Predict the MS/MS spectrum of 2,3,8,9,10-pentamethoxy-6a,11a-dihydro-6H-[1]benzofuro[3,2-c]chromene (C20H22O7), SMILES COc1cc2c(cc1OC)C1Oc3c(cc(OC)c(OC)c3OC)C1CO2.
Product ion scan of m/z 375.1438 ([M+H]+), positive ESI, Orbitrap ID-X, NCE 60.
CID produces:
tall (30-100%): 154.0627 [C8H10O3+]; 136.0522 [C8H8O2+]; 111.0443 [C6H7O2+]; 139.0756 [C8H11O2+]; 182.0579 [C9H10O4+]; 167.0707 [C9H11O3+]; 197.0813 [C10H13O4+]
medium (5-30%): 139.0393 [C7H7O3+]
